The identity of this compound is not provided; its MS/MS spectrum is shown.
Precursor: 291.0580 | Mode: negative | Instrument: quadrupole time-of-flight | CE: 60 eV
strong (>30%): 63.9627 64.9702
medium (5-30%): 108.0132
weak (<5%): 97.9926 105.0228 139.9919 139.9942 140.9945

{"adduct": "[M-H]-", "formula": "C11H17ClN2O3S", "groups": "aniline nitrogen, sulfonamide, benzene ring, aryl chloride", "smiles": "CCCOc1ccc(NS(=O)(=O)N(C)C)cc1Cl", "name": "[(3-chloro-4-propoxyphenyl)sulfamoyl]dimethylamine"}
